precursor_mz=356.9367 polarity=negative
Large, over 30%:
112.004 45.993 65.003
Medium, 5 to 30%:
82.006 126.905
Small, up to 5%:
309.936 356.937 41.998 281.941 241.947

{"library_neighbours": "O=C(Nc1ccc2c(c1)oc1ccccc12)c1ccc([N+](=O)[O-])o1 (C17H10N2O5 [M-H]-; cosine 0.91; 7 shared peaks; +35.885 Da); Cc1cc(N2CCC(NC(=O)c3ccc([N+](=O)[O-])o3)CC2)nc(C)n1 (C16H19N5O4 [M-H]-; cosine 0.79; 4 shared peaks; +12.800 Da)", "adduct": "[M-H]-", "formula": "C11H7IN2O4", "fragments": "126.905 I-, 112.004 C4H2NO3-, 82.006 C4H2O2-, 65.003 C4HO-, 45.993 NO2-", "groups": "amide, nitro, benzene ring, furan", "smiles": "c1cc(I)ccc1NC(=O)c1ccc([N+](=O)[O-])o1", "instrument": "Orbitrap ID-X", "collision_energy": "30% (normalized)"}
